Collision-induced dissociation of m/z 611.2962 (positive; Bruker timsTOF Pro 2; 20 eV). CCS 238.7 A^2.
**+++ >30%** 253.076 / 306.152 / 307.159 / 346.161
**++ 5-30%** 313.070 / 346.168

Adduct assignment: [2M+H]+
Which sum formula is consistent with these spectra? C17H23NO2S
